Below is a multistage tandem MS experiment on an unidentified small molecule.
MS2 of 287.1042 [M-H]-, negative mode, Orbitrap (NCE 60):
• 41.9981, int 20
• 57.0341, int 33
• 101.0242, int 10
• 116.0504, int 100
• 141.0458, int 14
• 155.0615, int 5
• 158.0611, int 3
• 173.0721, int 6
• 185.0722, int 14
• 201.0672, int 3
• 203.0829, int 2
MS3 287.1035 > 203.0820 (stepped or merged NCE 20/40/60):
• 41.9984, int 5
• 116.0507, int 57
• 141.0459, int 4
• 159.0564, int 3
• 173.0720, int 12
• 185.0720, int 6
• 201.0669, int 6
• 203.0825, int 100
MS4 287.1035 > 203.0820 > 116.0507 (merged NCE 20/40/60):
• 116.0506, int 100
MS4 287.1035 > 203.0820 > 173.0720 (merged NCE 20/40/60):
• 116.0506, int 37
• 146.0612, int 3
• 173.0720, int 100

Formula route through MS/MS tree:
C15H15N2O4- -(C4H4O2)-> C11H11N2O2- -(C3H5NO2)-> C8H6N-
C15H15N2O4- -(C4H4O2)-> C11H11N2O2- -(CH2O)-> C10H9N2O-
Q: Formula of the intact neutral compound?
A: C15H16N2O4
Q: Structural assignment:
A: c1cc(C(=O)N2CCOCC2CC(=O)O)c2[nH]ccc2c1
